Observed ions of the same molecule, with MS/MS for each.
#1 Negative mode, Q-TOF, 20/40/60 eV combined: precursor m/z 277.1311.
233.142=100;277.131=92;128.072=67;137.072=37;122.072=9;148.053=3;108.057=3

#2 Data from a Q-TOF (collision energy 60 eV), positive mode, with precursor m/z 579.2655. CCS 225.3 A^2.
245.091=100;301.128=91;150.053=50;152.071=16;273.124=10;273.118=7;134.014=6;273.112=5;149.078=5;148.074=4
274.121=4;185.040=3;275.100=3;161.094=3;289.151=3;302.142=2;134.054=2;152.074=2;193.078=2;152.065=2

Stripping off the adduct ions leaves 278.1384 from 277.1311 as [M-H]-, 278.1381 from 579.2655 as [2M+Na]+.
{"formula": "C13H18N4O3", "fragments": "from the [M-H]- precursor, 233.142 C12H17N4O-, 128.072 C6H10NO2-, 122.072 C6H8N3-", "smiles": "n1(CC(=O)N2CCCC(C(=O)O)C2)cc(C2CC2)nn1", "name": "1-[2-(4-cyclopropyl-1H-1,2,3-triazol-1-yl)acetyl]piperidine-3-carboxylic acid"}
